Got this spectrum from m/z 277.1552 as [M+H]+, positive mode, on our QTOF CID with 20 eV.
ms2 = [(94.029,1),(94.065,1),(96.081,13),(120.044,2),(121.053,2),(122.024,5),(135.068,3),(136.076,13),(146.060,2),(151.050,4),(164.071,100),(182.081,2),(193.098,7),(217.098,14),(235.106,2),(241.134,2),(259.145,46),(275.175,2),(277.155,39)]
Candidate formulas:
C15H20N2O3 (+1.9 ppm), C13H22F2N2S (+2.7 ppm), C13H25O4P (-4.1 ppm), C14H25ClO3 (-4.7 ppm); 13 CHNOPSFCl formulas within 10 ppm
Give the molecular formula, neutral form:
C15H20N2O3
Output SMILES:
CCCOc1cccnc1C(=O)N1CC(O)C2(CC2)C1
